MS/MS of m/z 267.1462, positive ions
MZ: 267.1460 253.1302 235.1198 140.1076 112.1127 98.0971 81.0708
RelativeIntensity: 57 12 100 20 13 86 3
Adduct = [M+H]+
Candidate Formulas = C10H23N2O4P (-2.3 ppm), C12H18N4O3 (+3.9 ppm), C12H18F4N2 (-6.3 ppm); 12 CHNOPSFCl formulas within 10 ppm
Formula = C12H18N4O3
Precursor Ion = C12H19N4O3+
Fragments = 235.1198 C11H15N4O2+; 140.1076 C8H14NO+; 98.0971 C6H12N+
Rdbe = 6
Smiles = COC(=O)c1ncn(CC(=O)N2CCCCCC2)n1
Instrument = Bruker timsTOF Pro 2
Collision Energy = stepped 20/40/60 eV
